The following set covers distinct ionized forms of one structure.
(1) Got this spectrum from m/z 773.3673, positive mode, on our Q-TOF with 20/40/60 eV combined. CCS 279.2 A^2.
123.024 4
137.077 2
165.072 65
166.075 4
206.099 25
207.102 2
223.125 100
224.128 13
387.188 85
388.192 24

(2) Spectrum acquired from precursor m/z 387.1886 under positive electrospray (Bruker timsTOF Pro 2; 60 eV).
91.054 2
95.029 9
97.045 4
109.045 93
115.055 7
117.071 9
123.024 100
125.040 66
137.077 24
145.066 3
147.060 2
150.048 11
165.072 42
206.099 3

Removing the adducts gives 386.1800 from 773.3673 as [2M+H]+, 386.1813 from 387.1886 as [M+H]+.
- Formula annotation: C22H24F2N2O2
- Major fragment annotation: from the [M+H]+ precursor, 125.040 C7H6FO+; 123.024 C7H4FO+; 115.055 C9H7+; 97.045 C6H6F+; 95.029 C6H4F+
- Tentative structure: O=C(c1ccccc1F)N1CCC(NC2CCCOc3cc(F)ccc32)CC1
